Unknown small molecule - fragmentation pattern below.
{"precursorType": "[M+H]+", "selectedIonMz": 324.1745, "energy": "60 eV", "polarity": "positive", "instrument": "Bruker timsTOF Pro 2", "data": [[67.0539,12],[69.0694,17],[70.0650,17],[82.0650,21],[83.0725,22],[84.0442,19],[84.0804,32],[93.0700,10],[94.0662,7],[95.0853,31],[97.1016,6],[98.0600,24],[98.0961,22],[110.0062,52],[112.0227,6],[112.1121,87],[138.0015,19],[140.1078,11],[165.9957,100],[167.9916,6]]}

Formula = C16H25N3O2S
Groups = amide; urea; thiophene; long alkyl chain
Smiles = CCNC(=O)c1cc(NC(=O)N2CCCCCCC2)c(C)s1
Name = N-[5-(ethylcarbamoyl)-2-methylthiophen-3-yl]azocane-1-carboxamide
